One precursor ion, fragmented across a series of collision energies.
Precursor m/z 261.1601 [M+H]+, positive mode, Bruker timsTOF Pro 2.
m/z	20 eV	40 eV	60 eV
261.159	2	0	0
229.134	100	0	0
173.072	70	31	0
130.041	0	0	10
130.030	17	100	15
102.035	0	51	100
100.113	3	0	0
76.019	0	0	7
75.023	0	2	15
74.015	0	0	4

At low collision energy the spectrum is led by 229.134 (C14H17N2O+); at high energy, 102.035 (C7H4N+) takes over.
Q: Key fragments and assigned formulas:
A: 229.134 C14H17N2O+, 173.072 C10H9N2O+, 130.030 C8H4NO+, 102.035 C7H4N+, 75.023 C6H3+
Q: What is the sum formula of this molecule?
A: C15H20N2O2
Q: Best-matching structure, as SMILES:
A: COCCN(CC(C)C)C(=O)c1cccc(C#N)c1
